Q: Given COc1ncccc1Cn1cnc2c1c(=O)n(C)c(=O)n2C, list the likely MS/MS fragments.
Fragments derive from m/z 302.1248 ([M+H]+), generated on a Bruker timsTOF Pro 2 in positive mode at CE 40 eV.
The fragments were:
78.0350  3 (C5H4N+); 80.0505  2 (C5H6N+); 92.0501  100 (C6H6N+); 94.0658  17 (C6H8N+); 108.0451  6 (C6H6NO+); 109.0402  2; 110.0609  3 (C6H8NO+); 122.0607  43 (C7H8NO+); 193.0725  5 (C8H9N4O2+); 195.0888  3 (C8H11N4O2+)
